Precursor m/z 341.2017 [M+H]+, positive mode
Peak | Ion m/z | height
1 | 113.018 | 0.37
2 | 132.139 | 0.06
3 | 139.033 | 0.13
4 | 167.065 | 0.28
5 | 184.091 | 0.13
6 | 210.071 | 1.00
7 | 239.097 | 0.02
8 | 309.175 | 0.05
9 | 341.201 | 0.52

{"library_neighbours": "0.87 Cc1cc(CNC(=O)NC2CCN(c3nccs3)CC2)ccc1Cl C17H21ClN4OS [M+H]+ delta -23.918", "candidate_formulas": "C16H28N4O2S (+3.3 ppm), C19H30FO2P (-6.8 ppm), C20H30ClFO (-7.3 ppm); 32 CHNOPSFCl formulas within 10 ppm", "formula": "C16H28N4O2S", "fragments": "309.175 C15H25N4OS+; 210.071 C9H12N3OS+; 184.091 C8H14N3S+; 167.065 C8H11N2S+; 139.033 C6H7N2S+; 132.139 C7H18NO+; 113.018 C4H5N2S+", "smiles": "COC(CNC(=O)NC1CCN(c2nccs2)CC1)C(C)(C)C", "instrument": "Bruker timsTOF Pro 2", "collision_energy": "20/40/60 eV combined", "ccs": "184.2"}
